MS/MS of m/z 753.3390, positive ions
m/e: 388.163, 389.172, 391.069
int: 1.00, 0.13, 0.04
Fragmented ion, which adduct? [2M+Na]+
Which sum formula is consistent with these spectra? C21H23N3O3
Formula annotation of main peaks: 388.163 C21H23N3NaO3+
Instrument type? Bruker timsTOF Pro 2
Which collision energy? 20 eV
CCS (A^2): 267.0
